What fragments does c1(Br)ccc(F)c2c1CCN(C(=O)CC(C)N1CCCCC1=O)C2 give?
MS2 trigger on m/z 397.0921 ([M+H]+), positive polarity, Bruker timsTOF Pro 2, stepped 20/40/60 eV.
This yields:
strong (>30%): 100.0760 [C5H10NO+] 126.0918 [C7H12NO+] 168.1025 [C9H14NO2+]
medium (5-30%): 98.0969 [C6H12N+]
weak (<5%): 69.0338 [C4H5O+]
CCS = 185.6
